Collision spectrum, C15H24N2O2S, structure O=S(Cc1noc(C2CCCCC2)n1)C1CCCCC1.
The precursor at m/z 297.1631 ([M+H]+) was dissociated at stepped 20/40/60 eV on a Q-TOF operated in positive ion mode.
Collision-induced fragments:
m_z <- c(81.070, 83.086, 105.012, 110.097, 142.069, 197.075, 215.085, 297.163)
rel <- c(5, 25, 2, 6, 10, 100, 20, 8)
annotation <- c("C6H9+", "C6H11+", "C2H5N2OS+", NA, NA, "C9H13N2OS+", "C9H15N2O2S+", "C15H25N2O2S+")
CCS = 171.1
